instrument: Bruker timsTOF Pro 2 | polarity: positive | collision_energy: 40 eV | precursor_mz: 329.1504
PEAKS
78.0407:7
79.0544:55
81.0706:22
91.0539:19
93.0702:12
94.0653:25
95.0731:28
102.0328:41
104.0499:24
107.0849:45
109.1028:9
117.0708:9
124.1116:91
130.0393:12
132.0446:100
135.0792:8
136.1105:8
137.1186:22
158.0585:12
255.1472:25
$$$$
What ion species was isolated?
[M+H]+
Best-fit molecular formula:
C18H20N2O4
Best-matching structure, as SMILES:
N#Cc1ccc(OCC(=O)N2C(C(=O)O)CC3CCCCC32)cc1
